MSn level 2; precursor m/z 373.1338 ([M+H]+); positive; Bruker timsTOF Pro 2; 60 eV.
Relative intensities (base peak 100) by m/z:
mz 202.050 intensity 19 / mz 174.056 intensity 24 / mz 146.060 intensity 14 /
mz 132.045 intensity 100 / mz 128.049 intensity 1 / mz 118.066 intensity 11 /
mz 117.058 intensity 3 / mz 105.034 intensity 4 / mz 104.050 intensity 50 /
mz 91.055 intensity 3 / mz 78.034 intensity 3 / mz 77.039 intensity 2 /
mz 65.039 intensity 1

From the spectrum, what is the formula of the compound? C18H20N4O3S. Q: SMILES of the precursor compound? CCC(CC)c1nnc(NC(=O)c2cccc(N3C(=O)CCC3=O)c2)s1.
